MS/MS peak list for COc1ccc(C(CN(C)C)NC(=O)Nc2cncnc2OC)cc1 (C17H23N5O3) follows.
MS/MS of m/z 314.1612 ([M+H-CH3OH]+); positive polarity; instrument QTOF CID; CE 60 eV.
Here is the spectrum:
abundant: 91.055 [C7H7+]	103.055 [C8H7+]	121.066 [C8H9O+]	148.077 [C9H10NO+]	163.100 | less abundant: 77.040 [C6H5+]	79.055 [C6H7+]	81.059	96.046 [C5H6NO+]	104.063 [C8H8+]	105.071 [C8H9+]	120.081 [C8H10N+]	132.080 [C9H10N+]	133.072	134.097 [C9H12N+]	144.079	146.097 [C10H12N+]	147.065	147.105 [C10H13N+]	162.091 [C10H12NO+]
